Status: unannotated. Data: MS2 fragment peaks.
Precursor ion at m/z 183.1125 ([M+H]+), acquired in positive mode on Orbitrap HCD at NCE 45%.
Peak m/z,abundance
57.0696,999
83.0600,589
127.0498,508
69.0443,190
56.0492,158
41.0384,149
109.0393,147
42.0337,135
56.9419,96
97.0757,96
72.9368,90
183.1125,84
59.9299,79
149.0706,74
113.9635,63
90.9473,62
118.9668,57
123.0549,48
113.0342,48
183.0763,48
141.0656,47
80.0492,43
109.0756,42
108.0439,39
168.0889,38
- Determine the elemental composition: C9H14N2O2
- Translate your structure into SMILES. CCC(C)n1nc(C(=O)O)cc1C
